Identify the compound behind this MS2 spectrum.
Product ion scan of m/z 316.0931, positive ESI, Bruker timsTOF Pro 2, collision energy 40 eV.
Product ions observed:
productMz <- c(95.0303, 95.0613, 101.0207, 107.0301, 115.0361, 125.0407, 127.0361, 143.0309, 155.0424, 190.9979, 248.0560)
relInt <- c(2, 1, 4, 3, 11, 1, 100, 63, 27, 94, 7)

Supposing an [M+H]+ ion, M works out to 316.0931 - 1.0073 = 315.0858 Da.
Taking C13H15F2N3O2S from the 51 candidates at 10 ppm (+1.6 ppm error, RDBE 7).
Working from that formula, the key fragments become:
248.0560 C10H12F2NO2S+, loss of C3H4N2
190.9979 C7H5F2O2S+, loss of C6H11N3
127.0361 C7H5F2+, loss of C6H11N3O2S
115.0361 C6H5F2+, loss of C7H11N3O2S
Substructures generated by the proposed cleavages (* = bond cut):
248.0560 *CCN(C)S(=O)(=O)c1cc(F)c(C)cc1F
190.9979 *S(=O)(=O)c1cc(F)c(C)cc1F
127.0361 *c1cc(F)c(C)cc1F
115.0361 *c1cc(F)c(*)cc1F
The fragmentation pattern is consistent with CN(CCn1cccn1)S(=O)(=O)c1cc(F)c(C)cc1F, formula C13H15F2N3O2S.
